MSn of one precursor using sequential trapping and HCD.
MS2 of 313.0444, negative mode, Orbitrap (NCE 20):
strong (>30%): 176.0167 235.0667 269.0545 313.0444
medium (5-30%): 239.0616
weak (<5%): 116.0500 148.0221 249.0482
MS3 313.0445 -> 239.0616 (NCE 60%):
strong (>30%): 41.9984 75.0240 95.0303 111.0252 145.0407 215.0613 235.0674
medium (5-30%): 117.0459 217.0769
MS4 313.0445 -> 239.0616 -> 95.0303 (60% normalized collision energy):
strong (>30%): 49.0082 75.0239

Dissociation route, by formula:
C16H10FN2O2S- -(C2H2OS)-> C14H8FN2O- -(C8H4N2O)-> C6H4F-
adduct: [M-H]-
formula: C16H11FN2O2S
smiles: O=C1CSC2(C(=O)Nc3ccccc32)N1c1cccc(F)c1
